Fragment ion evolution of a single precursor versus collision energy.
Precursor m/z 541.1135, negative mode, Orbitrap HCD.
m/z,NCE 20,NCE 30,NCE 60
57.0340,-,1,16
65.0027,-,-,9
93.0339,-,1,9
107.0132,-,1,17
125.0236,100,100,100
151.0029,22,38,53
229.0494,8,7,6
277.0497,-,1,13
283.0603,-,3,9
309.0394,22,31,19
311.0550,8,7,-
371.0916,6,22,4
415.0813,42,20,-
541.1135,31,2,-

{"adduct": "[M-H]-", "fragments": "415.0813 C24H15O7-; 371.0916 C23H15O5-; 309.0394 C17H9O6-; 277.0497 C17H9O4-; 151.0029 C7H3O4-; 125.0236 C6H5O3-; 107.0132 C6H3O2-; 57.0340 C3H5O-", "formula": "C30H22O10", "smiles": "O=C1c2c(O)cc(O)cc2OC(c2ccc(O)cc2)C1C1C(=O)c2c(O)cc(O)cc2OC1c1ccc(O)cc1", "main_family": "Thymelaeaceae"}
